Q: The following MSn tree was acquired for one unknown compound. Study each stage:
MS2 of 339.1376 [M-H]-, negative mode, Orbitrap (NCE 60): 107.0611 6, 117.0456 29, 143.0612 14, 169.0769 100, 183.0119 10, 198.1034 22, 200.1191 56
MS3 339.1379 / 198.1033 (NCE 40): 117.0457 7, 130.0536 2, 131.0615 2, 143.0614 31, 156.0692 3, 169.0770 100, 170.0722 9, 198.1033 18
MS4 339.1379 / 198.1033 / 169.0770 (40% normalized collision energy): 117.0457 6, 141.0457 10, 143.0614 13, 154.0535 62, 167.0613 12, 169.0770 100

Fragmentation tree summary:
C19H20ClN4-, minus C7H8ClN gives C12H12N3-, minus CH3N gives C11H9N2-
{"formula": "C19H21ClN4", "smiles": "Clc1cccc(CN=C2Nc3ccccc3NC23CCNCC3)c1", "name": "Liproxstatin-1"}
